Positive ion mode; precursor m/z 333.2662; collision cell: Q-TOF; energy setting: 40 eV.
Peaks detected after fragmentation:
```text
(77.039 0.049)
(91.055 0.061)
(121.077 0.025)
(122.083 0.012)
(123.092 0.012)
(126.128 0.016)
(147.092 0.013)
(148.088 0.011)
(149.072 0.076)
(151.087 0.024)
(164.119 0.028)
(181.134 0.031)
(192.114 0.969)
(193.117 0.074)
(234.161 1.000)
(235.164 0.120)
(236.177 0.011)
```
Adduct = [M+H]+
Neutral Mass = 332.2576
Precursor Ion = C19H33N4O+
Fragments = 234.161 C13H20N3O+, 192.114 C10H14N3O+, 149.072 C8H9N2O+
Formula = C19H32N4O
Rdbe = 6
Groups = amide; tertiary amine
Smiles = CCCN(CCN1CCCCCC1)C(=O)c1cc(CC)nnc1C
